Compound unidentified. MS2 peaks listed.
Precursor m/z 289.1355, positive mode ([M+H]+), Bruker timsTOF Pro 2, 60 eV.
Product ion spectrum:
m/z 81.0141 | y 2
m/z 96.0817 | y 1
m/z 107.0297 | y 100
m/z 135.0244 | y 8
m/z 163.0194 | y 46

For [M+H]+ the neutral molecule weighs 289.1355 - 1.0073 = 288.1282.
Formula: C16H17FN2O2, +2.8 ppm, RDBE 9 (one of 26 candidates at 10 ppm).
Candidate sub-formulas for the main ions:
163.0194 C9H4FO2+, loss of C7H14N2
135.0244 C8H4FO+, loss of C8H14N2O
107.0297 C7H4F+, loss of C9H14N2O2
Our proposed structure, O=C(c1coc2cc(F)ccc12)N1CCN2CCCC2C1, matches the formula C16H17FN2O2.
